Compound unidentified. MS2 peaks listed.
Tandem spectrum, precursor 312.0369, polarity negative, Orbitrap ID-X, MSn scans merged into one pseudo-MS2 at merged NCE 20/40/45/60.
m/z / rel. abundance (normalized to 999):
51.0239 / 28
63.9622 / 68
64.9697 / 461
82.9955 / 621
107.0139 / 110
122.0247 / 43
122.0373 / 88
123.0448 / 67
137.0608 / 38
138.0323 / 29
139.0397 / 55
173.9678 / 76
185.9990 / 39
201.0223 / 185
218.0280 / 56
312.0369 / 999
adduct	[M-H]-
formula	C13H15NO4S2
groups	methoxy; sulfonamide; benzene ring; thiophene
smiles	COc1ccc(S(=O)(=O)NCc2cccs2)cc1OC
